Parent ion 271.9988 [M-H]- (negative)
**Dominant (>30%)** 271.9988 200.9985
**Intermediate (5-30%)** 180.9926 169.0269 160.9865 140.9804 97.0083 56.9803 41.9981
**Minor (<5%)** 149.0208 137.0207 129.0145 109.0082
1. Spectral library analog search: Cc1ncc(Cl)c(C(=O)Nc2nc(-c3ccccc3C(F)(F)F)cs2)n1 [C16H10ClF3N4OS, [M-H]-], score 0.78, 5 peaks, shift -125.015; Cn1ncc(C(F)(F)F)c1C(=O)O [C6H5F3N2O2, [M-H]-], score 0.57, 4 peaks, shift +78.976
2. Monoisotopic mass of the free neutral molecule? 273.0071
3. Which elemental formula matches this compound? C11H6F3NO2S
4. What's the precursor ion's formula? C11H5F3NO2S-
5. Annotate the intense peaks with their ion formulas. 200.9985 C9H4F3S-; 180.9926 C9H3F2S-; 169.0269 C9H4F3-; 160.9865 C9H2FS-; 140.9804 C9HS-; 56.9803 C2HS-; 41.9981 CNO-
6. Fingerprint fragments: 41.9981 = cyanate
7. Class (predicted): Trifluoromethylbenzenes
8. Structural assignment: O=C1NC(=O)C(=Cc2cccc(C(F)(F)F)c2)S1
9. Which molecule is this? TCS-PIM-1-4a
10. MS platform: Orbitrap ID-X, MSn scans merged into one pseudo-MS2
11. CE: stepped or merged NCE 20/30/40/60
